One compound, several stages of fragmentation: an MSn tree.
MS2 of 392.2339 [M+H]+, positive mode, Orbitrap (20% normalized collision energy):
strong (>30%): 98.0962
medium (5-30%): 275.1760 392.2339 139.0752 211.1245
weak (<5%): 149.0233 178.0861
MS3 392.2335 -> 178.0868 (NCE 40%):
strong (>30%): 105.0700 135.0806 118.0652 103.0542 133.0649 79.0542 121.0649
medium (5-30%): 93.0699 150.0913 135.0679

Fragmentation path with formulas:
C24H30N3O2+ -(C14H18N2)-> C10H12NO2+
FORMULA: C24H29N3O2
SMILES: COc1ccc(C(CNC(=O)C2CCCCN2C)c2c[nH]c3ccccc23)cc1
